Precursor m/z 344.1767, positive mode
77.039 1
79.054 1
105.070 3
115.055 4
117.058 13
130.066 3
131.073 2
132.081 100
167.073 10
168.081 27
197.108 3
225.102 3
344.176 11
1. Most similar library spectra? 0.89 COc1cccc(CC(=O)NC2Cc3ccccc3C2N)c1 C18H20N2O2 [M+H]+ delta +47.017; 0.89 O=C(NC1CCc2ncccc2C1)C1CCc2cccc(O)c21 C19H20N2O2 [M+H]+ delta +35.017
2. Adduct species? [M+H]+
3. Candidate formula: C22H21N3O
4. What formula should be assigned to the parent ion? C22H22N3O+
5. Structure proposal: O=C(CN1CCc2ccccc21)NC(c1ccccc1)c1ccccn1
6. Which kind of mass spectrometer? Bruker timsTOF Pro 2
7. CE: 20/40/60 eV combined
8. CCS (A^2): 182.4
